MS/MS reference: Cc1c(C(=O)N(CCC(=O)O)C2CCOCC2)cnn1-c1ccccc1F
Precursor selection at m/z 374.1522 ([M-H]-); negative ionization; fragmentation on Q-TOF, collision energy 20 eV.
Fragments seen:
**W [up to 5%]** 155.0589
**M [5 to 30%]** 374.1547, 303.1386, 175.0682
**S [over 30%]** 302.1294
Collision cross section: 199.0
